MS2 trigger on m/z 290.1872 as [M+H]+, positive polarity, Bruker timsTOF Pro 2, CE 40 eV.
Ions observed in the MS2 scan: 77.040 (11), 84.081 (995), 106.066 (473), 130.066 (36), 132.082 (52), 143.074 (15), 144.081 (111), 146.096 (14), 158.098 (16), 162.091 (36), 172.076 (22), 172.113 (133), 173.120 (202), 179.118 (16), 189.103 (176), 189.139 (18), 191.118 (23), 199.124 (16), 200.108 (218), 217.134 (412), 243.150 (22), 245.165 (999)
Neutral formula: C16H23N3O2. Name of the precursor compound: N-ethyl-2-{4-[(2-oxoazepan-3-yl)amino]phenyl}acetamide. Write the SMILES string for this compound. CCNC(=O)Cc1ccc(NC2CCCCNC2=O)cc1.
